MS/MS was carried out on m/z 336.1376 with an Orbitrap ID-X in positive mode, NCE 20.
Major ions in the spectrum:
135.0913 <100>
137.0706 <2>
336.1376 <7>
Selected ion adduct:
[M+H]+
Mass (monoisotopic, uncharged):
335.1304
Formula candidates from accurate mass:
C16H21N3O3S (-0.1 ppm), C16H18F5NO (-1.6 ppm), C14H23FNO5P (+1.6 ppm), C11H24F3N3OS2 (-2.9 ppm), C13H19F2N3O5 (+3.1 ppm); 30 CHNOPSFCl formulas within 5 ppm
MolecularFormula:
C16H21N3O3S
What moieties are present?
sulfonamide; benzene ring; pyrazole
Write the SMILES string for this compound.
CCOc1ccccc1S(=O)(=O)NCc1cc(C2CC2)n(C)n1
